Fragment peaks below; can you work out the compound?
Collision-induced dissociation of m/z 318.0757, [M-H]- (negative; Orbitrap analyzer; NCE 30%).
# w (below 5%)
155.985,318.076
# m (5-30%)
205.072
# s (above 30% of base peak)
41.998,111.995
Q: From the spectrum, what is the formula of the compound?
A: C14H14ClN5O2
Q: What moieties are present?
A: amide, pyridine, aryl chloride
Q: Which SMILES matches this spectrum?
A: O=C(NCCCNC(=O)c1cccnc1Cl)c1cnccn1
